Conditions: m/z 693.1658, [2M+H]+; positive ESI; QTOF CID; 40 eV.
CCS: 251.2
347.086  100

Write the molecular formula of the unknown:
C17H15FN2O3S
Determine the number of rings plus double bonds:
11
Output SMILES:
Cc1cc(S(=O)(=O)NCc2cc(=O)[nH]c3ccccc23)ccc1F
